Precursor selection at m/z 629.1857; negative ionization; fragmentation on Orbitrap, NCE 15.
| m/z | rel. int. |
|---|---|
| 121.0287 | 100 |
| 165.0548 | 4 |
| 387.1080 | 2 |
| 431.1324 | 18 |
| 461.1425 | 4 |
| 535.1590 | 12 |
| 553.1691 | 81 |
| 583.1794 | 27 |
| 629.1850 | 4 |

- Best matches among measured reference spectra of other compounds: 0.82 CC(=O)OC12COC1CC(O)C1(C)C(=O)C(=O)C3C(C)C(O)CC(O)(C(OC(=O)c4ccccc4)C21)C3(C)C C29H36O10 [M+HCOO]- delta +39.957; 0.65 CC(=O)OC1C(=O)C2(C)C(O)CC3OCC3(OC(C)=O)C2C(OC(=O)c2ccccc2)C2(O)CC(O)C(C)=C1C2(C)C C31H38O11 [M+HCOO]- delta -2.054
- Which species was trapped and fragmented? [M+HCOO]-
- Possible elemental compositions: C28H25FN10O2S (+1.4 ppm), C23H38Cl2F4N2O4S (+1.6 ppm), C27H27ClF6N6 (-2.6 ppm), C30H32O12 (-3.2 ppm); 364 CHNOPSFCl formulas within 5 ppm
- Elemental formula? C30H32O12
- Annotated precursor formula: C31H33O14-
- How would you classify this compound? Lipids and lipid-like molecules > Prenol lipids > Terpene glycosides
- NP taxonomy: Terpenoids > Monoterpenoids > Pinane monoterpenoids
- Name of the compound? Benzoylpaeoniflorin
- Annotation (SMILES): CC12CC3(O)OC(O1)C1(COC(=O)c4ccccc4)C3CC21OC1OC(COC(=O)c2ccccc2)C(O)C(O)C1O
- Genus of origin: Paeonia
